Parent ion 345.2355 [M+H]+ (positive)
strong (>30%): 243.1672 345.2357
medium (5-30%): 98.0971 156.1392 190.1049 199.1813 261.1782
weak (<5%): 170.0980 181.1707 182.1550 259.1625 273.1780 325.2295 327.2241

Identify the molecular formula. C18H30F2N2O2. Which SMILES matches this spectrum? CC(C)(C)C(=O)N1CCN(C(=O)C2CCC(F)(F)CC2)C(C)(C)C1. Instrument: Bruker timsTOF Pro 2. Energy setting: 20 eV. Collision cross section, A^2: 187.3.
